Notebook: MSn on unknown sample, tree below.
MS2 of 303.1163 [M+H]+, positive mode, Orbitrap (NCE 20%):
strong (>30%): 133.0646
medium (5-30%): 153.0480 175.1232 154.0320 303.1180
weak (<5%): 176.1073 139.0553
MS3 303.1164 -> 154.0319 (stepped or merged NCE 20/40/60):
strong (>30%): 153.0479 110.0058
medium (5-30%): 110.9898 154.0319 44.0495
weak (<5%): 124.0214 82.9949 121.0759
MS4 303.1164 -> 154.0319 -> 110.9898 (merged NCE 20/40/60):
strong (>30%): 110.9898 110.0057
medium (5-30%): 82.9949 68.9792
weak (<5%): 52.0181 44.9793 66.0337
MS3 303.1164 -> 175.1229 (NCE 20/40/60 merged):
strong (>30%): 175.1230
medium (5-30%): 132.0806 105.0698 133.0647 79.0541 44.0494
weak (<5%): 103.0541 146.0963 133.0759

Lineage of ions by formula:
C16H19N2O2S+ -(C9H11NO)-> C7H8NOS+ -(C2H5N)-> C5H3OS+
C16H19N2O2S+ -(C5H4O2S)-> C11H15N2+
Question: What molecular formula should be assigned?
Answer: C16H18N2O2S
Question: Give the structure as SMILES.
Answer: Cc1ccc(C(=O)NCCNC(=O)c2cccs2)cc1C
